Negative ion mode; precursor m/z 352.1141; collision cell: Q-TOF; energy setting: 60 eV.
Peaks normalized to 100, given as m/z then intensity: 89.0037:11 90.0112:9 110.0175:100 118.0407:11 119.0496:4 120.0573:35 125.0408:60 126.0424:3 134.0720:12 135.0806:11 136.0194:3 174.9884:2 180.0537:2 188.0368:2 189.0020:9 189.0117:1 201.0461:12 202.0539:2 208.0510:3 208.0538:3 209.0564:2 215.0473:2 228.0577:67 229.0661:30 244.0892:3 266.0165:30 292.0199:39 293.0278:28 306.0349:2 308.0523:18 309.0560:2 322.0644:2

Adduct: [M-H]-
Formula: C16H20FN3O3S
Smiles: CCN(CC)c1ccc(NS(=O)(=O)c2ccc(F)c(OC)c2)cn1
